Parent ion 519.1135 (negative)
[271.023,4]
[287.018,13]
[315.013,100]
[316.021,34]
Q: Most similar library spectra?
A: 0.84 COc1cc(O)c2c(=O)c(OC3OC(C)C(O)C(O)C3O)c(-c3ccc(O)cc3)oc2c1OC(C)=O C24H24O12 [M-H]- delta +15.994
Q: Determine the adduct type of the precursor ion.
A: [M-H]-
Q: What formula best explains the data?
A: C24H24O13
Q: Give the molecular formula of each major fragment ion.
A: 316.021 C15H8O8-; 315.013 C15H7O8-; 287.018 C14H7O7-; 271.023 C14H7O6-
Q: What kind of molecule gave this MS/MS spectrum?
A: Flavonoids / Flavonoid glycosides
Q: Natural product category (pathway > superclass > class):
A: Shikimates and Phenylpropanoids > Flavonoids > Flavonols
Q: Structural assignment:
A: COc1c(O)cc(-c2oc3cc(O)cc(O)c3c(=O)c2OC2OC(C)C(OC(C)=O)C(O)C2O)cc1O
Q: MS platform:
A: Orbitrap ID-X
Q: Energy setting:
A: NCE 45
